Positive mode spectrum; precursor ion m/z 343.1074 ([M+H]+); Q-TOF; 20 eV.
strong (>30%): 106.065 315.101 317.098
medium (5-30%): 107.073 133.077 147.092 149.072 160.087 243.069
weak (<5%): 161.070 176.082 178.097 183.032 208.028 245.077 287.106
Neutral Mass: 342.0996
Candidate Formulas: C16H15ClN6O (+1.6 ppm), C10H19FN4O6S (-2.4 ppm), C11H23N2O6PS (-3.9 ppm), C11H15ClF4N6 (+5.4 ppm), C9H19F5N4S2 (+8.8 ppm); 90 CHNOPSFCl formulas within 10 ppm
Formula: C16H15ClN6O
Fragments: 161.070 C9H9N2O+, 149.072 C8H9N2O+, 147.092 C9H11N2+, 133.077 C8H9N2+, 107.073 C7H9N+, 106.065 C7H8N+
Smiles: Cc1cccnc1CNC(=O)Cn1nnc(-c2ccc(Cl)cc2)n1
Name: 2-[5-(4-chlorophenyl)-2H-1,2,3,4-tetrazol-2-yl]-N-[(3-methylpyridin-2-yl)methyl]acetamide
